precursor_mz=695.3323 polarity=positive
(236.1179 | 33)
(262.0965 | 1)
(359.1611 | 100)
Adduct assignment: [2M+Na]+
So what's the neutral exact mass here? 336.1710
What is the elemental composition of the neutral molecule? C15H21FN6O2
Unsaturation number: 8
Propose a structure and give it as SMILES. Cc1cc(CN2CC(F)CC2CNC(=O)Nc2ccn(C)n2)on1
MS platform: Bruker timsTOF Pro 2
Which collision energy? 40 eV
CCS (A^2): 247.3
